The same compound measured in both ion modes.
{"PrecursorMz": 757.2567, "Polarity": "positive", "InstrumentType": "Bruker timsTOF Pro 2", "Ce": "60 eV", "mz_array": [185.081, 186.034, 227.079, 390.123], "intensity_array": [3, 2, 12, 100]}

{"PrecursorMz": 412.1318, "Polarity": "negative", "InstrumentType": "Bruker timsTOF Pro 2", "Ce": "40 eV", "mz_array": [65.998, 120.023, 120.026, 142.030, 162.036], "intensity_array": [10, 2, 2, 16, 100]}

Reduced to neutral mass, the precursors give 367.1337 from 757.2567 as [2M+Na]+, 367.1336 from 412.1318 as [M+HCOO]-.
Formula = C20H18FN3O3
Fragments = from the [M+HCOO]- precursor, 162.036 C9H5FNO-, 142.030 C9H4NO-, 65.998 C3NO-
Smiles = CC(=O)Nc1cccc(C(C)NC(=O)c2cc(-c3ccccc3F)on2)c1
